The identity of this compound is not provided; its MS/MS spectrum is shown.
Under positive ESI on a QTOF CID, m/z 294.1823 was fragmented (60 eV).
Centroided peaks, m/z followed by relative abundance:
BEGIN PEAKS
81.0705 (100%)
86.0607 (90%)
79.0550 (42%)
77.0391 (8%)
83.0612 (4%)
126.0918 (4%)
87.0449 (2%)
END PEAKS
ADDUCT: [M+H]+
NEUTRAL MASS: 293.1739
PRECURSOR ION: C15H24N3O3+
FORMULA: C15H23N3O3
GROUPS: carboxylic acid; amide; imidazole
SMILES: Cc1nccn1CCCC(=O)NC1CCC(C(=O)O)CC1
